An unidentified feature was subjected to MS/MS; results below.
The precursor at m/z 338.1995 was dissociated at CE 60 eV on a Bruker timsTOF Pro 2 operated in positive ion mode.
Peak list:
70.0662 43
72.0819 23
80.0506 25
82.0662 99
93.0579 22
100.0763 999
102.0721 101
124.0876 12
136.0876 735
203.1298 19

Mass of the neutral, [M+H]+ basis: 338.1995 - 1.0073 = 337.1922 Da
Mass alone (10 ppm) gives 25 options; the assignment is C16H24FN5O2, error +2.4 ppm, RDBE 7.
Interpretation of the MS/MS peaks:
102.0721 C5H9FN+, loss of C11H16N4O2
100.0763 C5H10NO+, loss of C11H15FN4O; methylene-morpholinium
82.0662 C5H8N+, loss of C11H17FN4O2
70.0662 C4H8N+, loss of C12H17FN4O2; pyrrolinium (proline/pyrrolidine immonium)
Assign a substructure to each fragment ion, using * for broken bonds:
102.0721 *CN1CC(F)CC1*
The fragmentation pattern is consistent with N1(Cc2nnc3n2CCCC3)CC(F)CC1C(=O)N1CCOCC1, formula C16H24FN5O2.
